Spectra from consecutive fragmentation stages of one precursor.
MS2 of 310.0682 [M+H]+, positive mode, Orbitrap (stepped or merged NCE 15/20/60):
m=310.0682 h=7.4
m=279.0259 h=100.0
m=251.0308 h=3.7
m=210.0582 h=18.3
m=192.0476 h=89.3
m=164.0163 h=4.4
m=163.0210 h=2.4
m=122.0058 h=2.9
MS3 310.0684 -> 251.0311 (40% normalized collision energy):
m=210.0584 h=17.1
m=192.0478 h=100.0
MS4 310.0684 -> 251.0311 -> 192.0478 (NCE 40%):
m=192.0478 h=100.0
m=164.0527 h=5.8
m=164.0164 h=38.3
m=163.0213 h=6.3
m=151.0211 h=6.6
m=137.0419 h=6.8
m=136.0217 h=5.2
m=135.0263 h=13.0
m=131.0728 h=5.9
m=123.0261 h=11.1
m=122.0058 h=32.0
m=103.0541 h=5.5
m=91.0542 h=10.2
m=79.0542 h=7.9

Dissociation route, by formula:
C13H16N3O2S2+ -(C2H5NO)-> C11H11N2OS2+ -(CHNS)-> C10H10NOS+
FORMULA: C13H15N3O2S2
SMILES: S(CC(=O)NC)c1nc2sc3c(c2c(=O)[nH]1)CCCC3
